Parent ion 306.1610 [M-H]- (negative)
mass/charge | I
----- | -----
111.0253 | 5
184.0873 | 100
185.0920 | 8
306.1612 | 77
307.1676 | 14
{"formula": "C19H21N3O", "smiles": "Cc1nccc(-c2cccc(NC(=O)C3CC4CCC3C4)c2)n1", "instrument": "Bruker timsTOF Pro 2", "collision_energy": "40 eV", "ccs": "203.7"}
